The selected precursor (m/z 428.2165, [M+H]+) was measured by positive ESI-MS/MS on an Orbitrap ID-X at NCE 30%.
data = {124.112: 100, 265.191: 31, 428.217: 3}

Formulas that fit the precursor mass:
C17H30N7O4P (-1.1 ppm), C16H34FN5O3S2 (+1.2 ppm), C21H28F3N3O3 (+2.2 ppm), C13H27F2N9O5 (-2.6 ppm); 52 CHNOPSFCl formulas within 5 ppm
Chemical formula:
C21H28F3N3O3
What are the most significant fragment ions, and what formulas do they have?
265.191 C15H25N2O2+, 124.112 C8H14N+
m/z 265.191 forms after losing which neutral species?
C6H4F3NO
Compound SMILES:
O=C(C1CCCO1)N1CCC(N2CCC(Oc3ccc(C(F)(F)F)cn3)CC2)CC1
